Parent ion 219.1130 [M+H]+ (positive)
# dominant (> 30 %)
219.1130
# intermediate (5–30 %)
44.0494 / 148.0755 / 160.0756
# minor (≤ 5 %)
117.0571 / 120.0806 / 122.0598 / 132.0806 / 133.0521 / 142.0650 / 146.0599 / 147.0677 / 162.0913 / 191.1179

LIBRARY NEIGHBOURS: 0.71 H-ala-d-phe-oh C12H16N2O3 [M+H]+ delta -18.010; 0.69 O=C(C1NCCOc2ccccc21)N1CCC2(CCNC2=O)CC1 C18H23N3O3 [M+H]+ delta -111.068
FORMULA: C12H14N2O2
PRECURSOR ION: C12H15N2O2+
FRAGMENTS: 162.0913 C10H12NO+, 160.0756 C10H10NO+, 148.0755 C9H10NO+, 146.0599 C9H8NO+, 122.0598 C7H8NO+, 44.0494 C2H6N+
SMILES: O=CN1CC2CC(C1)c1cccc(=O)n1C2
NAME: N-Formylcytisine
REPORTED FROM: Spartium junceum, Maackia tashiroi and 28 more
INSTRUMENT: Orbitrap ID-X
COLLISION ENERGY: stepped or merged NCE 20/60
